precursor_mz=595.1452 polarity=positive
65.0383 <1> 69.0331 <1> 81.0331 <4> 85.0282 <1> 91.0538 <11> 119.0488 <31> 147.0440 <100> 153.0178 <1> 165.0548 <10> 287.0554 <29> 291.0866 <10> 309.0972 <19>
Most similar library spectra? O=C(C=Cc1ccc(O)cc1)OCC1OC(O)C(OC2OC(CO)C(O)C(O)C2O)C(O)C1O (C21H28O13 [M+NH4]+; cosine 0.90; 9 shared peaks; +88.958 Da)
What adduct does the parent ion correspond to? [M+H]+
Write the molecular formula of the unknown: C30H26O13
Neutral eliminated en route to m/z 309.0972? C15H10O6
Peaks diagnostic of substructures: 147.0440 = coumaroyl acylium, 91.0538 = benzyl/tropylium
Biosynthetic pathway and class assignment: Shikimates and Phenylpropanoids / Flavonoids / Flavonols
What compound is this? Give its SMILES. O=C(C=Cc1ccc(O)cc1)OCC1OC(Oc2c(-c3ccc(O)cc3)oc3cc(O)cc(O)c3c2=O)C(O)C(O)C1O
Assigned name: Tiliroside
Known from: Quercus ilex, Phlomoides spectabilis, Pteridium aquilinum and 43 more
MS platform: Orbitrap ID-X
Collision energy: stepped or merged NCE 15/20/60
